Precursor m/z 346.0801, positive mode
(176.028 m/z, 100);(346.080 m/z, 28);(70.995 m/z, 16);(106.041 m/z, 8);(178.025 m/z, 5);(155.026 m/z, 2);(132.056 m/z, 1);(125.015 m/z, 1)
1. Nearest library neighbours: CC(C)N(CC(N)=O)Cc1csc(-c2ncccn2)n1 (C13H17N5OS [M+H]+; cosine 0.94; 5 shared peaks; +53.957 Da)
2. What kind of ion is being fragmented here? [M+H]+
3. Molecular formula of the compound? C15H15N5OS2
4. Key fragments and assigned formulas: 176.028 C8H6N3S+
5. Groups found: thioether; thiazole; pyrimidine
6. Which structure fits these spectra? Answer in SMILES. CCCc1cc(O)nc(SCc2csc(-c3ncccn3)n2)n1
7. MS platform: Bruker timsTOF Pro 2
8. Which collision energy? 20/40/60 eV combined
9. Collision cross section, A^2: 174.4
